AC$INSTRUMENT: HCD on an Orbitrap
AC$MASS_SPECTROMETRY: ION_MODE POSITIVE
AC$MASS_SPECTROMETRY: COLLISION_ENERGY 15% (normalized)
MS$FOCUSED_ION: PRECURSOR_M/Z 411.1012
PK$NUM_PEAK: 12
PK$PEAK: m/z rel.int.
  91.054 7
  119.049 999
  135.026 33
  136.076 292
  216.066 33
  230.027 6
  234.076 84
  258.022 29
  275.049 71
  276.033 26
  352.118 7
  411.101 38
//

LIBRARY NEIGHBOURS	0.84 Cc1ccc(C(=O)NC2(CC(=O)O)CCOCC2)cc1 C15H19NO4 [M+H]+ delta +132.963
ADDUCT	[M+H]+
NEUTRAL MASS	410.0936
CANDIDATE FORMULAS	C13H26Cl2FN2O5P (-0.3 ppm), C21H18N2O5S (+0.7 ppm), C29H14O3 (-0.9 ppm), C13H14N8O8 (+1.1 ppm), C22H19O6P (+4.9 ppm); 121 CHNOPSFCl formulas within 5 ppm
FORMULA	C21H18N2O5S
PRECURSOR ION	C21H19N2O5S+
GROUPS	carboxylic acid; amide; methoxy; aniline nitrogen; benzene ring; furan
SMILES	COc1ccc(-c2ccc(C(=O)O)o2)c(NC(=S)NC(=O)c2ccccc2C)c1
